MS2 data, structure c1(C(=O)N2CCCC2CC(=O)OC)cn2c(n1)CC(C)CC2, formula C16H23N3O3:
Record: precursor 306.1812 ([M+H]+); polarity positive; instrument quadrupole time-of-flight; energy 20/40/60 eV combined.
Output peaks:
strong (>30%): 163.087 306.181
medium (5-30%): 107.024 121.040 211.145 232.145 274.155
weak (<5%): 93.045 135.056
CCS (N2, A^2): 172.8
